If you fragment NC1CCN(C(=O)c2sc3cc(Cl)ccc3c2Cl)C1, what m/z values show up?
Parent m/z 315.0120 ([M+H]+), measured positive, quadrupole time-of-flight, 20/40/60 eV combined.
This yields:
mz_values = [156.9612,165.9646,200.9333,228.9282,315.0121]
intensity_values = [14,22,41,100,28]
assignment = ["","C8H3ClS+","C8H3Cl2S+","C9H3Cl2OS+","C13H13Cl2N2OS+"]
CCS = 165.8
